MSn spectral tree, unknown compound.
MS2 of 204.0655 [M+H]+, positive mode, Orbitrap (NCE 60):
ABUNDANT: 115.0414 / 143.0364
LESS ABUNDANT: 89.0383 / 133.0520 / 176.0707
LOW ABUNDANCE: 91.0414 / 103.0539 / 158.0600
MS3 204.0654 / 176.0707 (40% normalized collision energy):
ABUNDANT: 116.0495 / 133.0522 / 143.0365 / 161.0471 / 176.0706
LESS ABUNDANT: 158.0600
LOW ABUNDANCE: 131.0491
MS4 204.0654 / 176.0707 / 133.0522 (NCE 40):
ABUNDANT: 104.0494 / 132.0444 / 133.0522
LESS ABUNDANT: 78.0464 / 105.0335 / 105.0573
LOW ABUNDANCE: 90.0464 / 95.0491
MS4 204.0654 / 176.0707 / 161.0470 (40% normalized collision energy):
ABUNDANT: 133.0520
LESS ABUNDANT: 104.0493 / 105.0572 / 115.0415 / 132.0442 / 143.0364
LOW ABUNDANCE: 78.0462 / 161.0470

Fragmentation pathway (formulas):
C11H10NO3+, minus CO gives C10H10NO2+, minus C2H3O gives C8H7NO+
C11H10NO3+, minus CO gives C10H10NO2+, minus CH3 gives C9H7NO2+
So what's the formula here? C11H9NO3. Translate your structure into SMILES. c1(C(=O)O)cc2ccccc2c(OC)n1.
